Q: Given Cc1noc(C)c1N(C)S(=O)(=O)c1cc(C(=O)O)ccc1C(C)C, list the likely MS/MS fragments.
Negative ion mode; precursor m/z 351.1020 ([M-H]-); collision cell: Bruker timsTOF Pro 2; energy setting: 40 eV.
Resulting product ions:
63.9634 247 O2S-
64.9711 336 HO2S-
69.0220 138
84.0459 621 C4H6NO-
103.0549 83 C8H7-
110.0490 999 C5H6N2O-
119.0859 145 C9H11-
125.0718 494 C6H9N2O-
147.0456 470 C9H7O2-
148.0072 314
161.0595 63 C10H9O2-
161.0637 31
167.0164 111 C8H7O2S-
182.0420 83 C9H10O2S-
183.0492 992 C9H11O2S-
189.0331 262 C6H9N2O3S-
